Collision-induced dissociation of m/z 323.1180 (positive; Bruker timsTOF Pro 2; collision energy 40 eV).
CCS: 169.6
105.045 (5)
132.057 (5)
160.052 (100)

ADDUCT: [M+H]+
FORMULA: C14H18N4O3S
GROUPS: amide, sulfone, pyrazole, pyrimidine
SMILES: Cc1nn2cccnc2c1C(=O)NCC1(S(C)(=O)=O)CCC1
NAME: N-[(1-methanesulfonylcyclobutyl)methyl]-2-methylpyrazolo[1,5-a]pyrimidine-3-carboxamide
